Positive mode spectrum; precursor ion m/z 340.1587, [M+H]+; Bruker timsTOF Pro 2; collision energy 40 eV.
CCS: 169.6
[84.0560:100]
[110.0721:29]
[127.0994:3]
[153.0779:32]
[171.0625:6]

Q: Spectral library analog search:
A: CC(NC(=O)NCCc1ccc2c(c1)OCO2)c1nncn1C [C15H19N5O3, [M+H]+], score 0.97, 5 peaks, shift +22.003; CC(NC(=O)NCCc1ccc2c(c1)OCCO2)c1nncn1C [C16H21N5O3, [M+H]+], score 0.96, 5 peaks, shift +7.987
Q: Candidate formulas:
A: C10H22F5N5S (-0.5 ppm), C15H19F2N5O2 (+2.2 ppm), C17H25NO4S (+2.9 ppm), C18H18FN5O (+5.6 ppm), C20H19F2N3 (-9.7 ppm); 42 CHNOPSFCl formulas within 10 ppm
Q: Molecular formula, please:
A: C15H19F2N5O2
Q: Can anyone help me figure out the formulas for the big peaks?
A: 171.0625 C9H9F2O+; 127.0994 C5H11N4+; 84.0560 C3H6N3+
Q: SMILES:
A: CC(NC(=O)NCc1cccc(OCC(F)F)c1)c1nncn1C
